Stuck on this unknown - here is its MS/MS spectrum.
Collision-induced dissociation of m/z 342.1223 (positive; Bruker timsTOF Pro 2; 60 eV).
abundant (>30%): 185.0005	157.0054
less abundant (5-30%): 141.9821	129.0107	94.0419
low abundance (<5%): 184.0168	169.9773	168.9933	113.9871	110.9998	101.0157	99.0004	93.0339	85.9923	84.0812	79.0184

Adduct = [M+H]+
Formula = C15H20ClN3O4
Groups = amide, methoxy, primary amine, benzene ring, pyrrolidine, aryl chloride
Smiles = COc1cc(C(=O)N2CCCC2CN)cc(Cl)c1OCC(N)=O
